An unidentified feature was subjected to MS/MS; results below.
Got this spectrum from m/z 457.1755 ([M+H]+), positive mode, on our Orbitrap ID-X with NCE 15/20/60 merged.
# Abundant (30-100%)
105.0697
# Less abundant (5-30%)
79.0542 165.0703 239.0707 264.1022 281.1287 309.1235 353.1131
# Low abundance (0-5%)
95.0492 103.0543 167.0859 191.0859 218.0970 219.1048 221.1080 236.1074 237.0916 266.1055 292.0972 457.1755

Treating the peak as [M+H]+ leaves a neutral of 457.1755 - 1.0073 = 456.1682 Da.
How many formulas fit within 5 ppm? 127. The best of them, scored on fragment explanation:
C27H24N2O5 -0.7 ppm, 100%
C22H25ClN6O3 +1.2 ppm, 100%
C21H25N6O4P +1.6 ppm, 100%
Tied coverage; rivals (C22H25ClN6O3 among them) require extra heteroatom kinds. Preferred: C27H24N2O5, -0.7 ppm, RDBE 17.
Reading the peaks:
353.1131 C19H17N2O5+, loss of C8H8
309.1235 C18H17N2O3+, loss of C9H8O2
281.1287 C17H17N2O2+, loss of C10H8O3
264.1022 C17H14NO2+, loss of C10H11NO3
165.0703 C13H9+, loss of C14H16N2O5
105.0697 C8H9+, loss of C19H16N2O5
79.0542 C6H7+, loss of C21H18N2O5
Assigned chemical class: Biphenyls and derivatives
Formula C27H24N2O5 - structure Cc1noc(-c2ccc(-c3ccc(CC(=O)O)cc3)cc2)c1NC(=O)OC(C)c1ccccc1.
Stereo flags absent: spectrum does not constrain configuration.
